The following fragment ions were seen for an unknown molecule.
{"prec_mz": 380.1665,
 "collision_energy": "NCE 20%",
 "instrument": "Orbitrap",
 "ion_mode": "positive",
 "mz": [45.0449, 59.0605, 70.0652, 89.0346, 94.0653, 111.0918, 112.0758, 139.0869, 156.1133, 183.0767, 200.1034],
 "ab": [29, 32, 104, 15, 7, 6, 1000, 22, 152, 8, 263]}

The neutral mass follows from [M+H]+ as 380.1665 - 1.0073 = 379.1592 Da.
Of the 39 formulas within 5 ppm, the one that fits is C14H25N3O9 (+0.4 ppm, RDBE 4).
Going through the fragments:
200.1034 C8H14N3O3+, loss of C6H12O6
156.1133 C7H14N3O+, loss of C7H12O8
112.0758 C6H10NO+, loss of C8H16N2O8
70.0652 C4H8N+, loss of C10H18N2O9
59.0605 C2H7N2+, loss of C12H19NO9
Source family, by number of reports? Streptomycetaceae
The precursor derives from Kasuminl (C14H25N3O9), SMILES CC1OC(OC2C(O)C(O)C(O)C(O)C2O)C(N)CC1N=C(N)C(=O)O.
